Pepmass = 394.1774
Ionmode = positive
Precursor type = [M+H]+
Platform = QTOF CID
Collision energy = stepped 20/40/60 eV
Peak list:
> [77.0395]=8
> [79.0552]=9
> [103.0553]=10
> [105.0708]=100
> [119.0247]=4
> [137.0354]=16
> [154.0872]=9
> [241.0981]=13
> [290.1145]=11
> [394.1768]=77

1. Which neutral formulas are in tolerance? C18H30F2NO2PS (-0.4 ppm), C22H23N3O4 (+3.2 ppm), C14H24F5N3O4 (+3.6 ppm), C19H27ClF3NO2 (+4.8 ppm), C12H27N9O2S2 (-7.1 ppm); 97 CHNOPSFCl formulas within 10 ppm
2. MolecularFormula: C22H23N3O4
3. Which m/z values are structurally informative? 77.0395 = phenyl
4. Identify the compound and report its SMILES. O=C(Nc1ccc(OCCc2ccccc2)nc1)N1CCOC(c2ccco2)C1
5. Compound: 2-(furan-2-yl)-N-[6-(2-phenylethoxy)pyridin-3-yl]morpholine-4-carboxamide
